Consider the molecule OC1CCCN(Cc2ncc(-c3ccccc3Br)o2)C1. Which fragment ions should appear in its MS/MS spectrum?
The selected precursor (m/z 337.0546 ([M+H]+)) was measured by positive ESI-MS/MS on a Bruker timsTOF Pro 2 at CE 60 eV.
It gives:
strong (>30%): 102.047 114.092 [C6H12NO+]
medium (5-30%): 84.081 [C5H10N+] 86.061 [C4H8NO+] 96.081 [C6H10N+] 180.965
